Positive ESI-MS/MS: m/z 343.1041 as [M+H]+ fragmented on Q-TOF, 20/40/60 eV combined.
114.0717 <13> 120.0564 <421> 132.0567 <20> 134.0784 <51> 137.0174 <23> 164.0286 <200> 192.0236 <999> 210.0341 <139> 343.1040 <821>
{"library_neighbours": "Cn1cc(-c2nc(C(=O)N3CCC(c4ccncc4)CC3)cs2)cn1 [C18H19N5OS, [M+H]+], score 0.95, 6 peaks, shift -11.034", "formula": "C14H16F2N4O2S", "precursor_ion": "C14H17F2N4O2S+", "groups": "amide, alcohol, piperidine, pyrazole, thiazole", "smiles": "Cn1cc(-c2nc(C(=O)N3CCC(O)(C(F)F)CC3)cs2)cn1", "name": "4-(difluoromethyl)-1-[2-(1-methyl-1H-pyrazol-4-yl)-1,3-thiazole-4-carbonyl]piperidin-4-ol"}
